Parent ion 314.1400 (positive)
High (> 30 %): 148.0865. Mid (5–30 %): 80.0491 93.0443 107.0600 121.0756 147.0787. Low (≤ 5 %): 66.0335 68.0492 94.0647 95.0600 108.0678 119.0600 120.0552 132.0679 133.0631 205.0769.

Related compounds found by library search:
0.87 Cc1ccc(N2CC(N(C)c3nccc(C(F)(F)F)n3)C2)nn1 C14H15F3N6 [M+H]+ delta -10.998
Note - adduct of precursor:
[M+H]+
Uncharged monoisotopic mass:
313.1339
Candidate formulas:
C11H16F5N5 (+0.4 ppm), C15H20FNO5 (+0.6 ppm), C11H19N7O2S (+2.0 ppm), C10H21ClFN5O3 (+3.3 ppm), C16H16FN5O (-3.7 ppm); 18 CHNOPSFCl formulas within 5 ppm
Molecular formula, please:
C16H16FN5O
What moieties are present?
benzene ring; aryl fluoride
Proposed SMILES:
c1(F)ccc2nc(N(C)C3CN(c4ccc(C)nn4)C3)oc2c1
Name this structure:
6-fluoro-N-methyl-N-[1-(6-methylpyridazin-3-yl)azetidin-3-yl]-1,3-benzoxazol-2-amine
Instrument:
Orbitrap ID-X
CE:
NCE 60%
